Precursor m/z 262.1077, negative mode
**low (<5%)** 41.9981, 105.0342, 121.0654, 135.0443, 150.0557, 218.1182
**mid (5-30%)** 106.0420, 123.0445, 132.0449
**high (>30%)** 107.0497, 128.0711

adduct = [M-H]-
neutral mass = 263.1158
formula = C14H17NO4
diagnostic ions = 41.9981 = cyanate
smiles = C1CC(C(=O)O)CCN1C(=O)c1cc(C)ccc1O
instrument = Orbitrap ID-X
collision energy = NCE 60
